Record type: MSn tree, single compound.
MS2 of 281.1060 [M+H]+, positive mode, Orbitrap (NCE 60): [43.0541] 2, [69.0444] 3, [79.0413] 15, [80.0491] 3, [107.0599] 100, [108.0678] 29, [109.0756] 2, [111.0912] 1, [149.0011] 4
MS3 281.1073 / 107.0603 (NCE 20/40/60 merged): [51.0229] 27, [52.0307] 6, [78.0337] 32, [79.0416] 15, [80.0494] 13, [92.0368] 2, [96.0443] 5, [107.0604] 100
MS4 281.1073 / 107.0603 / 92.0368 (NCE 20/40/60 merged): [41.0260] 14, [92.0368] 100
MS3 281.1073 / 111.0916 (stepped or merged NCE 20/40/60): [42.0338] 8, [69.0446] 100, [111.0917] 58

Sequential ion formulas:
C12H17N4O2S+, minus C6H10N2O2S gives C6H7N2+, minus CH3 gives C5H4N2+
C12H17N4O2S+, minus C6H6N2O2S gives C6H11N2+
Top-ranked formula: C12H16N4O2S
Which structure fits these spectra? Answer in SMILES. CC(C)n1cnc(S(=O)(=O)N(C)c2cccnc2)c1
